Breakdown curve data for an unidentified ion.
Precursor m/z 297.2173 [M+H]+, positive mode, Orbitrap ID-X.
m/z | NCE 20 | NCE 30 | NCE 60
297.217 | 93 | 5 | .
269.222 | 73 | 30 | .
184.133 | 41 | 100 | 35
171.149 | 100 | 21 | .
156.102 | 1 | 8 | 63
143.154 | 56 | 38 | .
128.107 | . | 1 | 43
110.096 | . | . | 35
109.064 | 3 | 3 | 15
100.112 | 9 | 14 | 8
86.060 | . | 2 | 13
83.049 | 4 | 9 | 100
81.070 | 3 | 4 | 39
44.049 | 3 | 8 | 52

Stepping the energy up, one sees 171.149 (C9H19N2O+) lose its lead to 83.049 (C5H7O+).
Formula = C16H28N2O3
Smiles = CC(C)CC1C(=O)NCCCN1C(=O)CCC1CCOC1
